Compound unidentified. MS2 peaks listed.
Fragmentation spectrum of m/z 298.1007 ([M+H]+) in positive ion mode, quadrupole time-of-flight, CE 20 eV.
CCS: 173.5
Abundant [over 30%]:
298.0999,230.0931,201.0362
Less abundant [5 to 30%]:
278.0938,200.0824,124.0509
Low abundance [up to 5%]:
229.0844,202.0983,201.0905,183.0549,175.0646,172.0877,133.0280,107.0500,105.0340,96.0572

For [M+H]+ the neutral molecule weighs 298.1007 - 1.0073 = 297.0934.
Mass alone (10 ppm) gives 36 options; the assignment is C13H13F2N3O3, error +3.1 ppm, RDBE 8.
Fragment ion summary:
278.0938 C13H13FN3O3+, loss of hydrogen fluoride (FH)
229.0844 C12H11N3O2+, loss of CH3F2O
201.0362 C9H7F2O3+, loss of C4H7N3
200.0824 C11H10N3O+, loss of C2H4F2O2
124.0509 C5H6N3O+, loss of C8H8F2O2
Answer: C13H13F2N3O3, COc1ccc(C(=O)Nc2cnn(C)c2)cc1OC(F)F
